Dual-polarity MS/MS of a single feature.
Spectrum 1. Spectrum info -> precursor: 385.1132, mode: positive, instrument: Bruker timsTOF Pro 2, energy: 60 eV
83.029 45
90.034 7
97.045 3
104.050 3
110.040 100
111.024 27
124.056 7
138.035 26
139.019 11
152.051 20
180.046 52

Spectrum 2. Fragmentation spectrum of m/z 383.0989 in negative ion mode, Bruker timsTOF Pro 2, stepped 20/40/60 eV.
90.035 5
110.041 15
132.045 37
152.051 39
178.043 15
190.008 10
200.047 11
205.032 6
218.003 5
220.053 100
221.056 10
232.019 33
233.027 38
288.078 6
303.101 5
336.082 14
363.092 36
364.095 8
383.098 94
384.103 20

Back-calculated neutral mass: 384.1059 from 385.1132 as [M+H]+, 384.1062 from 383.0989 as [M-H]-.
{"formula": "C19H17FN4O2S", "fragments": "from the [M+H]+ precursor, 180.046 C9H7FNO2+; 152.051 C8H7FNO+; 138.035 C7H5FNO+; 110.040 C6H5FN+; 90.034 C6H4N+", "smiles": "CC(=O)Nc1ccc(F)c(C(=O)Nc2nnc(-c3ccc(C)cc3C)s2)c1", "name": "N-[5-(2,4-dimethylphenyl)-1,3,4-thiadiazol-2-yl]-5-acetamido-2-fluorobenzamide"}
